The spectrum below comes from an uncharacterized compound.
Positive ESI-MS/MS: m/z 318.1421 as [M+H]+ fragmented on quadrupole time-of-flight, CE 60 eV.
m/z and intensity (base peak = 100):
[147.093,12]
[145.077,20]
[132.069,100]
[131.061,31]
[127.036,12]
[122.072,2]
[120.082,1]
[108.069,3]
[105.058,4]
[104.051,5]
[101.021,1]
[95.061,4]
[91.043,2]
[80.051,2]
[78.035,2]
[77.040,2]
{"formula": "C17H17F2N3O", "smiles": "Cc1ccnc(C(NC(=O)Cc2ccc(F)c(F)c2)C2CC2)n1"}
